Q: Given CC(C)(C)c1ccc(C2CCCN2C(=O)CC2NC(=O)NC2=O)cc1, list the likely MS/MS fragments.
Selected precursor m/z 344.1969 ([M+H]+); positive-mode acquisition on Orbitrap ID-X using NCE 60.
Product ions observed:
- 57.070(100) C4H9+
- 70.065(24) C4H8N+
- 91.054(9) C7H7+
- 98.023(8) C4H4NO2+
- 99.019(6) C3H3N2O2+
- 129.070(10) C10H9+
- 131.085(33) C10H11+
- 174.091(24) C11H12NO+
